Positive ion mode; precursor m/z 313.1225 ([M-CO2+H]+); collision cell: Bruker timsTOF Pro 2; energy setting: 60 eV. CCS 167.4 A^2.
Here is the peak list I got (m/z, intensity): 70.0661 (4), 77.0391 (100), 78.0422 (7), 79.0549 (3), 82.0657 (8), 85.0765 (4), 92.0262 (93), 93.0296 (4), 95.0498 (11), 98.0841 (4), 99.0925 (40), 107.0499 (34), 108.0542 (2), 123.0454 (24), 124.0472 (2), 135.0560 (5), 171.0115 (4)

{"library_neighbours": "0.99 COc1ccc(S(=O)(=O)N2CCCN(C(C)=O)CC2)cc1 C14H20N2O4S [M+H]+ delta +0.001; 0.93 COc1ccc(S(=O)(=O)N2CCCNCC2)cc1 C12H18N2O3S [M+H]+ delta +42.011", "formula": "C18H17ClN4O2", "fragments": "82.0657 C5H8N+, 79.0549 C6H7+, 77.0391 C6H5+, 70.0661 C4H8N+", "groups": "amide, benzene ring, pyridine, pyrrolidine, pyrazole, aryl chloride", "smiles": "Cn1ncc2c(O)c(C(=O)N3CCCC3c3ccc(Cl)cc3)cnc21"}
